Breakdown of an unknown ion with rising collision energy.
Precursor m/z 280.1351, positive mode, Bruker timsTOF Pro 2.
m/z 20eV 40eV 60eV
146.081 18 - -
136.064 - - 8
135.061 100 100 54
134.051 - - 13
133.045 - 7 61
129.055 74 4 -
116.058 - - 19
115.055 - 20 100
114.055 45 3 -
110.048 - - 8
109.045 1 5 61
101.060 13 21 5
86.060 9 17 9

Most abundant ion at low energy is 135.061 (C9H8F+); at high energy it is 115.055 (C9H7+).
1. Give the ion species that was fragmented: [M+H]+
2. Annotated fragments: 146.081 C6H12NO3+, 135.061 C9H8F+, 133.045 C9H6F+, 129.055 C6H9O3+, 115.055 C9H7+, 114.055 C5H8NO2+, 109.045 C7H6F+, 101.060 C5H9O2+
3. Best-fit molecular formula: C15H18FNO3
4. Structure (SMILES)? C1(NC(=O)CCCC(=O)OC)CCc2ccc(F)cc21
